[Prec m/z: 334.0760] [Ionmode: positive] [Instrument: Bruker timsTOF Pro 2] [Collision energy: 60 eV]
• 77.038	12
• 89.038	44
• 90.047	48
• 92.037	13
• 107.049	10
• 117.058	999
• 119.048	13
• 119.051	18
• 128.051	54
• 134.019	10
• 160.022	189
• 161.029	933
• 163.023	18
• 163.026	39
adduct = [M+H]+
formula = C17H11N5OS
smiles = N#Cc1cnn2c(O)cc(CSc3ccnc4ccccc34)nc12
name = 7-hydroxy-5-[(quinolin-4-ylsulfanyl)methyl]pyrazolo[1,5-a]pyrimidine-3-carbonitrile
